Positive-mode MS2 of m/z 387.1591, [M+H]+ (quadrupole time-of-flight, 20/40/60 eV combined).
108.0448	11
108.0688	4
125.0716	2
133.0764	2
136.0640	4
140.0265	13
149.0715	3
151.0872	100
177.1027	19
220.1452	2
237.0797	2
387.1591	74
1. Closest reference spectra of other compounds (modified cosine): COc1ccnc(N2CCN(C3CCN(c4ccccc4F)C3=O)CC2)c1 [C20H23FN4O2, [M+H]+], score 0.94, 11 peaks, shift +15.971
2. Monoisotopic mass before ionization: 386.1510
3. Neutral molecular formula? C20H23ClN4O2
4. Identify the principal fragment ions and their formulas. 177.1027 C10H13N2O+; 151.0872 C8H11N2O+; 140.0265 C7H7ClN+
5. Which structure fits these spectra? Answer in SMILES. COc1ccnc(N2CCN(C3CCN(c4ccccc4Cl)C3=O)CC2)c1
